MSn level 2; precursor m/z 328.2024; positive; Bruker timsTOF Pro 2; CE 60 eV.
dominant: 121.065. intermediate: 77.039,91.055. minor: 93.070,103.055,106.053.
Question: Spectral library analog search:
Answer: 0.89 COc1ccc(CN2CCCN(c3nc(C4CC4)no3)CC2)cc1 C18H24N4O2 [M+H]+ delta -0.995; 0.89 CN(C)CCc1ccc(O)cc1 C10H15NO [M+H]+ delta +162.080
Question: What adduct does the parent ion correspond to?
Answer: [M+H]+
Question: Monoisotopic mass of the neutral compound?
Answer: 327.1947
Question: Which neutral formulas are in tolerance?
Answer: C19H25N3O2 (+1.4 ppm), C12H22FN9O (+6.1 ppm), C12H30FN5S2 (+7.5 ppm), C12H30N3O5P (+8.6 ppm), C16H29N3O2S (-8.9 ppm); 27 CHNOPSFCl formulas within 10 ppm
Question: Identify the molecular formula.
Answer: C19H25N3O2
Question: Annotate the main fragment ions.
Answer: 121.065 C8H9O+; 91.055 C7H7+; 77.039 C6H5+
Question: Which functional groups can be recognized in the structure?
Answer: amide, benzene ring, imidazole
Question: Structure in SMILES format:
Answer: CCCOc1ccc(CNC(=O)C2CCn3ccnc3C2)c(C)c1
